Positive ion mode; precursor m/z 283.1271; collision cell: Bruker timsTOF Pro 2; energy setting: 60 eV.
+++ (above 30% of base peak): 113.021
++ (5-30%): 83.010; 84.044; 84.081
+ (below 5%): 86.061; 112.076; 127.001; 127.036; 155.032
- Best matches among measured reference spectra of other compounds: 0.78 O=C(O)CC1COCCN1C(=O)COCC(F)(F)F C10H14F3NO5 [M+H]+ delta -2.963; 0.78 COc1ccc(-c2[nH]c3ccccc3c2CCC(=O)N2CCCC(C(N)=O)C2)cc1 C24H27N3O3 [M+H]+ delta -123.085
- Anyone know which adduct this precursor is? [M+H]+
- Monoisotopic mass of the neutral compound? 282.1191
- Neutral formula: C11H17F3N2O3
- Peak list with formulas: 155.032 C5H6F3O2+; 127.036 C4H6F3O+; 113.021 C3H4F3O+; 112.076 C6H10NO+; 86.061 C4H8NO+; 84.081 C5H10N+; 84.044 C4H6NO+; 83.010 C2H2F3+
- Notes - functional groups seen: amide, lactam, trifluoromethyl
- Report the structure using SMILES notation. CC1C(=O)NCCCN1C(=O)CCOCC(F)(F)F
